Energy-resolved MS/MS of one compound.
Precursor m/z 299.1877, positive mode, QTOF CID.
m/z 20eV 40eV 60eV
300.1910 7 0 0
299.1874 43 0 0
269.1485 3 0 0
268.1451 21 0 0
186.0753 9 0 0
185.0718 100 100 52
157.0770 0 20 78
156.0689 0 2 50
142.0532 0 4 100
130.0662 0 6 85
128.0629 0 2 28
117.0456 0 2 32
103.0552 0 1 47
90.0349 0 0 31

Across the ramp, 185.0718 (C11H9N2O+) is the base peak at the low end and 142.0532 (C9H6N2+) at the high end.
In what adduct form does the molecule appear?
[M+H]+
Which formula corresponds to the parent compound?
C17H22N4O
Structure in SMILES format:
CNC1CCCN(C(=O)c2ccc(-n3cc(C)cn3)cc2)C1
